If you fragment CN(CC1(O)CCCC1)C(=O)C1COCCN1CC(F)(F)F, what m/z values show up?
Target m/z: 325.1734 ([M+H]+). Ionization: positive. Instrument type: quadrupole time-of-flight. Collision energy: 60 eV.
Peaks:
big peaks (over 30%): 168.064 112.038 140.069 138.053 92.031 110.022. mid-size peaks (5 to 30%): 150.053 81.070.
CCS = 167.9
